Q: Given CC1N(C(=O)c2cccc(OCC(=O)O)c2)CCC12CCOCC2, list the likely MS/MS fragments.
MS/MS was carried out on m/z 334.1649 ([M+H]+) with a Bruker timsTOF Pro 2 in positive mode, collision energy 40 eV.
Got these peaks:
intense, > 30 %: 179.035 [C9H7O4+] | moderate, 5–30 %: 334.166 [C18H24NO5+]; 162.056 [C9H8NO2+]; 151.040 [C8H7O3+] | faint, ≤ 5 %: 150.056 [C8H8NO2+]; 109.029; 95.086 [C7H11+]; 93.071 [C7H9+]
